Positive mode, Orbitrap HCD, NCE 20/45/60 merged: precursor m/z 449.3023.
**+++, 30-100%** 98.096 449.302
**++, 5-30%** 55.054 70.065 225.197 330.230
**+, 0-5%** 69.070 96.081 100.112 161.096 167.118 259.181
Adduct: [M+H]+
Formula: C26H36N6O
Name: 1-{4-[4-(1-METHYLPIPERIDIN-4-YL)PIPERAZINE-1-CARBONYL]PYRIDIN-2-YL}-3-PHENYLPIPERAZINE
Smiles: CN1CCC(N2CCN(C(=O)c3ccnc(N4CCNC(c5ccccc5)C4)c3)CC2)CC1
